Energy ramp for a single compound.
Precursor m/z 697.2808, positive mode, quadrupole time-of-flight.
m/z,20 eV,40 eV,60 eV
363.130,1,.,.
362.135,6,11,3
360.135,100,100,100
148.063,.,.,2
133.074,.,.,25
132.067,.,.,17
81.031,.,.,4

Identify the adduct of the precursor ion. [2M+Na]+. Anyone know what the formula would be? C16H23N3O3S. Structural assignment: CCC(O)CN(c1ccccc1)S(=O)(=O)c1c[nH]c(C(C)C)n1.
